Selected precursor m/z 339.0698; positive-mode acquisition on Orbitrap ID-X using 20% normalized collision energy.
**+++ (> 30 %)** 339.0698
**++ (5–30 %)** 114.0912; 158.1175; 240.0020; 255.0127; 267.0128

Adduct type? [M+H]+. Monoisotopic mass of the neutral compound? 338.0630. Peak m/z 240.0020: C10H11BrNO+. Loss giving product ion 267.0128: C4H8O. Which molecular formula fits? C15H19BrN2O2. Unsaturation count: 7. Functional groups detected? amide, tertiary amine, benzene ring, aryl bromide. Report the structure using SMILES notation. O=C(NC1CN(C2CCOCC2)C1)c1cccc(Br)c1.
